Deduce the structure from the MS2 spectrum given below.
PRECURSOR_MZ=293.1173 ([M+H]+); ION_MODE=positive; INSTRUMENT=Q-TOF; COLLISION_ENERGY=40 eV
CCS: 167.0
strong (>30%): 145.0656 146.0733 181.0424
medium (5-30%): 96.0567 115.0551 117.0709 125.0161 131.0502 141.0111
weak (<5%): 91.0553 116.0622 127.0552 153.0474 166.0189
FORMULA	C14H17ClN4O
SMILES	Cn1ncc(CNC2CCCOc3c(Cl)cccc32)n1
NAME	9-chloro-N-[(2-methyl-2H-1,2,3-triazol-4-yl)methyl]-2,3,4,5-tetrahydro-1-benzoxepin-5-amine
